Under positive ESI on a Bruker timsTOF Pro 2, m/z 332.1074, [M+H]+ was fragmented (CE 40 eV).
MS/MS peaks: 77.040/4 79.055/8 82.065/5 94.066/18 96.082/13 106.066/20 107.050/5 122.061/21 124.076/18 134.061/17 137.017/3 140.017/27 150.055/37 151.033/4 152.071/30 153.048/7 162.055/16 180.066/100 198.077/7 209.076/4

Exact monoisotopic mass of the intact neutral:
331.0991
Looking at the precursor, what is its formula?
C16H18N3O3S+
Which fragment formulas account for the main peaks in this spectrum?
180.066 C9H10NO3+; 152.071 C8H10NO2+; 150.055 C8H8NO2+; 134.061 C8H8NO+; 124.076 C7H10NO+; 122.061 C7H8NO+; 106.066 C7H8N+; 94.066 C6H8N+
Propose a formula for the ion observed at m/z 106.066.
C7H8N+
m/z 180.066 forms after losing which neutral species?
C7H8N2S
Deduce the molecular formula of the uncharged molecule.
C16H17N3O3S
Unsaturation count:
10
Predicted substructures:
amide, thioether, pyridine
Molecular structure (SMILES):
O=C(c1coc(C2CCOCC2)n1)N1CCSc2ncccc21
